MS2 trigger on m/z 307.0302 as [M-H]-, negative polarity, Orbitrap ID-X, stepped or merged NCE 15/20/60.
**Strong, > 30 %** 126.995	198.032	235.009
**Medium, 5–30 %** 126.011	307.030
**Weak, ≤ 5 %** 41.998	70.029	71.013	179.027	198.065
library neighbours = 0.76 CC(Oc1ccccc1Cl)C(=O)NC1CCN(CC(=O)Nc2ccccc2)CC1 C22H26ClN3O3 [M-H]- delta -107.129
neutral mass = 308.0386
formula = C14H13ClN2O2S
precursor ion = C14H12ClN2O2S-
groups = amide, benzene ring, thiophene, aryl chloride
smiles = CC(Oc1ccc(Cl)cc1)C(=O)NN=Cc1ccsc1
